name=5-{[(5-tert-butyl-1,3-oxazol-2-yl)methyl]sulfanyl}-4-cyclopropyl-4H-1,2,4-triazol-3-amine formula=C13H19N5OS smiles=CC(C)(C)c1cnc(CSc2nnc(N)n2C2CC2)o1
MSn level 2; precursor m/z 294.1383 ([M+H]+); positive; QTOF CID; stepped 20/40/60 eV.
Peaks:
strong (>30%): 96.0815 138.0922 294.1386
medium (5-30%): 68.0498 79.0547 80.0498 81.0577 94.0659
weak (<5%): 77.0392 125.0829
